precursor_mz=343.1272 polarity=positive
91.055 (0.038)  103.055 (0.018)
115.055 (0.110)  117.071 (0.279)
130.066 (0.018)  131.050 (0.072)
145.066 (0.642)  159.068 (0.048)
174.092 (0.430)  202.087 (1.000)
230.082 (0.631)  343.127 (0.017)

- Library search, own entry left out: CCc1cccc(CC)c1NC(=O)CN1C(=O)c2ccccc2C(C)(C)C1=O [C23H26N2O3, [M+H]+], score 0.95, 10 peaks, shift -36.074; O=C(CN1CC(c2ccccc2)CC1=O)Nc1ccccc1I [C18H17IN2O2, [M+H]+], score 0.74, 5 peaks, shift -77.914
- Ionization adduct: [M+H]+
- Exact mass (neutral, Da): 342.1191
- Identify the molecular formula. C16H17F3N2O3
- Major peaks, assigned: 230.082 C13H12NO3+, 159.068 C10H9NO+
- Groups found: amide; imide; benzene ring; trifluoromethyl
- In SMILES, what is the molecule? CN(CC(F)(F)F)C(=O)CN1C(=O)c2ccccc2C(C)(C)C1=O
- Instrument: Bruker timsTOF Pro 2
- Collision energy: 20/40/60 eV combined
- Collision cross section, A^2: 170.1
